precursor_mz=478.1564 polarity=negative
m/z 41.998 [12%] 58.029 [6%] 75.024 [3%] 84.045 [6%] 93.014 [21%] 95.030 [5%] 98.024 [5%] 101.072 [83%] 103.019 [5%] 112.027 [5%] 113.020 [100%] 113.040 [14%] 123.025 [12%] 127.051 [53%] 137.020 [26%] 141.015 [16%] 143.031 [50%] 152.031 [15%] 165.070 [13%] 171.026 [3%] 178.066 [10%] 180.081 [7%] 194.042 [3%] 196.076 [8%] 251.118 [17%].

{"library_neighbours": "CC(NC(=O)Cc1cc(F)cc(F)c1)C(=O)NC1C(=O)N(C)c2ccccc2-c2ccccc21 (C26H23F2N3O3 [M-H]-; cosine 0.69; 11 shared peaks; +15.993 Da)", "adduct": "[M-H]-", "neutral_mass": "479.1657", "formula": "C26H23F2N3O4", "fragments": "143.031 C7H5F2O-, 137.020 C8H3F2-, 127.051 C5H7N2O2-, 113.020 C6H3F2-, 101.072 C4H9N2O-", "class": "Organic acids and derivatives > Carboxylic acids and derivatives > Amino acids, peptides, and analogues", "smiles": "CC(NC(=O)C(O)c1cc(F)cc(F)c1)C(=O)NC1C(=O)N(C)c2ccccc2-c2ccccc21", "instrument": "Orbitrap ID-X", "collision_energy": "NCE 60"}
